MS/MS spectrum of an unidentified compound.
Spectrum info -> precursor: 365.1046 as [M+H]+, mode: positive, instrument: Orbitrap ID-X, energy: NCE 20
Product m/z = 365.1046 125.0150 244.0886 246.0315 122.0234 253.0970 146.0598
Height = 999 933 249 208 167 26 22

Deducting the [M+H]+ adduct from the precursor gives 365.1046 - 1.0073 = 364.0973 Da.
Elemental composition C21H17ClN2O2 (-1.5 ppm, RDBE 14), picked from 65 formulas within 5 ppm.
Explaining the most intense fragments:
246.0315 C13H9ClNO2+, loss of C8H9N
125.0150 C7H6Cl+, loss of C14H12N2O2; chlorobenzyl
122.0234 C6H4NO2+, loss of C15H14ClN
Substructure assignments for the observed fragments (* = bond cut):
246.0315 *C(=O)c1ccc(=O)n(Cc2ccccc2Cl)c1
125.0150 *Cc1ccccc1Cl
122.0234 *C(=O)c1ccc(=O)n(*)c1
So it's O=C(c1ccc(=O)n(Cc2ccccc2Cl)c1)N1CCc2ccccc21, which fits C21H17ClN2O2.
